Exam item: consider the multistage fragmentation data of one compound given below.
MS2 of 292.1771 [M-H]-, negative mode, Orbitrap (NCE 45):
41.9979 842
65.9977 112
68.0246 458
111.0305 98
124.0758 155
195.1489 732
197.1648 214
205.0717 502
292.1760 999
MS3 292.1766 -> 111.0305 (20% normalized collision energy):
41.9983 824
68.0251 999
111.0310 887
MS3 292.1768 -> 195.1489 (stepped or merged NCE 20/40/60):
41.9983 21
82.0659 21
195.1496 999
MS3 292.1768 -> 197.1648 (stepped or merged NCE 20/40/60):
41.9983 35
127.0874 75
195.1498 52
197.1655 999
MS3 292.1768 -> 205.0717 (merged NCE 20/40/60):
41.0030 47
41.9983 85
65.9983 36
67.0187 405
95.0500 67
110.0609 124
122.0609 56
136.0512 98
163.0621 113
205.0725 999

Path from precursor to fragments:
C14H22N5O2- -(C11H19NO)-> C3H3N4O-
C14H22N5O2- -(C5H5O2)-> C9H17N5-
C14H22N5O2- -(C5H13N)-> C9H9N4O2-
formula: C14H23N5O2
smiles: CC(C)C(C)NC(=O)C1CCN(C(=O)c2cn[nH]n2)CC1
